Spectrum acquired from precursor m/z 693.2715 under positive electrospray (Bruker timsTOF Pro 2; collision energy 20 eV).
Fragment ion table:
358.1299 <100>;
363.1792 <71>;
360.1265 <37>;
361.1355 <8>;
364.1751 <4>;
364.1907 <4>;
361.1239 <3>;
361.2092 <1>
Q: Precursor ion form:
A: [2M+Na]+
Q: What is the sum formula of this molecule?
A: C17H22ClN3O2
Q: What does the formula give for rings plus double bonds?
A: 8
